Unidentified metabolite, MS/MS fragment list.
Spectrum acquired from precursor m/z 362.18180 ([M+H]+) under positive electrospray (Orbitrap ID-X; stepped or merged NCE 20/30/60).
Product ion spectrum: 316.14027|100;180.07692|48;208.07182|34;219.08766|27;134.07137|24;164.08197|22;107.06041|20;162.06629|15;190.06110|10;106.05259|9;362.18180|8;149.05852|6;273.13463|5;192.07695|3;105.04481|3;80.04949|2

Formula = C17H23N5O4
Smiles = c12c(C(=O)N3CCC(NC(=O)OCC)CC3)cc(C)nc1n(C)[nH]c2=O
